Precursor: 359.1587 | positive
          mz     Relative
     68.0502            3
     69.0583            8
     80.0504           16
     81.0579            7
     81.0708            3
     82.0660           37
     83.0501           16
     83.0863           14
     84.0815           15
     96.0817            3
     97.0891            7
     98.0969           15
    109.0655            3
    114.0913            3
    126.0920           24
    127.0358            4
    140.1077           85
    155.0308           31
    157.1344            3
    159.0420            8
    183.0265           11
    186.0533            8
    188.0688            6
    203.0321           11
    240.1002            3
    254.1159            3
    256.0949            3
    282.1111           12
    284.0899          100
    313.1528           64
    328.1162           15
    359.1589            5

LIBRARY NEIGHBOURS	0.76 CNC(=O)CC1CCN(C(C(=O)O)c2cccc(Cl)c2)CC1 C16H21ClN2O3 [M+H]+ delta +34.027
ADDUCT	[M+H]+
FORMULA	C17H21F3N2O3
PRECURSOR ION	C17H22F3N2O3+
SMILES	CNC(=O)CC1CCN(C(C(=O)O)c2ccccc2C(F)(F)F)CC1
INSTRUMENT	Bruker timsTOF Pro 2
COLLISION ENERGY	40 eV
CCS	173.4
